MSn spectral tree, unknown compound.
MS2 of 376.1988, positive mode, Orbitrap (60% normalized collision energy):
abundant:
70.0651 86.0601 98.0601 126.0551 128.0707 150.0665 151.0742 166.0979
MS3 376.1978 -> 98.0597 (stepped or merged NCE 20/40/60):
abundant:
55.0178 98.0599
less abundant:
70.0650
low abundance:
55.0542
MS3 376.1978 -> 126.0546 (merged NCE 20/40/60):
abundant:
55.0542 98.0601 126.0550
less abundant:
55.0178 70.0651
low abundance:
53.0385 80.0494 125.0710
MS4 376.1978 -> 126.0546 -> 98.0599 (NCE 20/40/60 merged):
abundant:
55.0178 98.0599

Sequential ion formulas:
C18H26N5O4+ -(C13H18N4O3)-> C5H8NO+
C18H26N5O4+ -(C12H18N4O2)-> C6H8NO2+ -(CO)-> C5H8NO+
What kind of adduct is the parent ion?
[M+H]+
Which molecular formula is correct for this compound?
C18H25N5O4
Compound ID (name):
N-[2-(4-acetylpiperazin-1-yl)-6-methoxypyridin-3-yl]-2-oxopiperidine-4-carboxamide
Molecular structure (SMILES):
COc1ccc(NC(=O)C2CCNC(=O)C2)c(N2CCN(C(C)=O)CC2)n1
